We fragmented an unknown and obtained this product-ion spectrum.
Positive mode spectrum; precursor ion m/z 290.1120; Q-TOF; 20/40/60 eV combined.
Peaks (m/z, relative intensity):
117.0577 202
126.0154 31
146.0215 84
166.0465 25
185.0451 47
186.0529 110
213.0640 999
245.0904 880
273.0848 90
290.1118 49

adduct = [M+H]+
formula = C12H14F3N3O2
smiles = COC1CC(C(N)=O)N(c2cc(C(F)(F)F)ccn2)C1
name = (2S,4S)-4-methoxy-1-[4-(trifluoromethyl)pyridin-2-yl]pyrrolidine-2-carboxamide
